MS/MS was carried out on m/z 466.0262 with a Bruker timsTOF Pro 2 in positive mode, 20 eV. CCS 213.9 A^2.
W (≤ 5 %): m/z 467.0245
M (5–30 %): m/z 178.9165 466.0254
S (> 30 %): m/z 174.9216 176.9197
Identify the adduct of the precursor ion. [M+H]+. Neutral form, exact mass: 465.0180. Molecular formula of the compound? C19H20BrN3O2S2. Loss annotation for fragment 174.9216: C14H17N3O2S. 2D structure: O=C1CCSc2ccc(C(=O)N3CCN(Cc4ccc(Br)s4)CC3)cc2N1.
